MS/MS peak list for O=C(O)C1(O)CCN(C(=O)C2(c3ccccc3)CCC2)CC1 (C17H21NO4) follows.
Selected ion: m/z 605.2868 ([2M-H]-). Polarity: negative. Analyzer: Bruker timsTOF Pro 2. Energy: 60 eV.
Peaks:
m/z: 146.061 Int.: 52 C9H8NO-
m/z: 174.093 Int.: 98 C11H12NO-
m/z: 274.109 Int.: 376 C15H16NO4-
m/z: 302.140 Int.: 999 C17H20NO4-
Ion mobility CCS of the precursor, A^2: 247.6
